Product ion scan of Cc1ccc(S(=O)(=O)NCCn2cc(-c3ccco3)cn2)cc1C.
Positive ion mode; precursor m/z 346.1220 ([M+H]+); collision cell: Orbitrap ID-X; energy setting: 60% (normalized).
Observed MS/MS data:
- Dominant: 105.0695 / 123.0800 / 133.0756 / 147.0549
- Intermediate: 79.0538 / 95.0488 / 103.0538 / 134.0471 / 135.0549 / 148.0627 / 153.0365 / 169.0315
- Minor: 107.0600 / 118.0647 / 119.0601
